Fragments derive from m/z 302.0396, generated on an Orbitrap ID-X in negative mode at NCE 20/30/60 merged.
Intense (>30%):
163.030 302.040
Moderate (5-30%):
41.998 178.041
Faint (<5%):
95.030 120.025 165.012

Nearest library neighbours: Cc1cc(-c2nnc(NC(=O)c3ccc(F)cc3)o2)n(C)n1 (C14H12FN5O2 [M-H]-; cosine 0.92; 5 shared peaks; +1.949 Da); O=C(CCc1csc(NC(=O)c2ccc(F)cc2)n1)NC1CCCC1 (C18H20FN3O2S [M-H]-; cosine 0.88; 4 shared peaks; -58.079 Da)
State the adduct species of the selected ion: [M-H]-
Neutral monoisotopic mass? 303.0478
Q: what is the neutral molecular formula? C14H10FN3O2S
Calculated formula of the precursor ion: C14H9FN3O2S-
Label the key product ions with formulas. 120.025 C7H3FN-, 41.998 CNO-
Which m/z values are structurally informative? 41.998 = cyanate
Contained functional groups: amide; benzene ring; thiophene; aryl fluoride
What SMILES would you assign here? O=C(Nc1nnc(Cc2cccs2)o1)c1ccc(F)cc1
